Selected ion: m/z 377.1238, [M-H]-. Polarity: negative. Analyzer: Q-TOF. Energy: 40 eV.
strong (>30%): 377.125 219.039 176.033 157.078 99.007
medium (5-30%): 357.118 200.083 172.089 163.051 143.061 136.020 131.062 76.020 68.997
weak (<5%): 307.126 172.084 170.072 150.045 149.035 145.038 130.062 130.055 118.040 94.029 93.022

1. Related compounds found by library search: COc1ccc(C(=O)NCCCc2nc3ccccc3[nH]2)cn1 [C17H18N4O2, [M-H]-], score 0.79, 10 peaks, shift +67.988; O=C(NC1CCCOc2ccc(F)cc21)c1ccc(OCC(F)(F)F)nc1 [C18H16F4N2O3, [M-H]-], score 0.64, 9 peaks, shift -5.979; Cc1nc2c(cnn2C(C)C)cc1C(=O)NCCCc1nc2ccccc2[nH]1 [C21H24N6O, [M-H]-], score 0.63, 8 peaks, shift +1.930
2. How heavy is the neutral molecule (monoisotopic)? 378.1304
3. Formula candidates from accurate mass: C18H17F3N4O2 (+1.9 ppm), C11H20FN8O4P (-4.9 ppm), C16H19FN6O2S (+9.7 ppm); 128 CHNOPSFCl formulas within 10 ppm
4. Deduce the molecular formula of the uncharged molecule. C18H17F3N4O2
5. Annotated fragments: 219.039 C8H6F3N2O2-, 176.033 C7H5F3NO-, 157.078 C10H9N2-, 99.007 C2H2F3O-, 76.020 C5H2N-
6. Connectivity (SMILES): c1cc(C(=O)NCCCc2nc3ccccc3[nH]2)cnc1OCC(F)(F)F
